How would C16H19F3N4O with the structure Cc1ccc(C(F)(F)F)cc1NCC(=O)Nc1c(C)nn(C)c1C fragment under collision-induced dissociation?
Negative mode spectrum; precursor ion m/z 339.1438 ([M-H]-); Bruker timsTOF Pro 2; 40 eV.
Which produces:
**Large, > 30 %** 184.0380, 186.0537
**Medium, 5–30 %** 168.0618, 214.0490, 199.0254, 109.0643, 128.0505, 124.0872
Collision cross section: 183.7
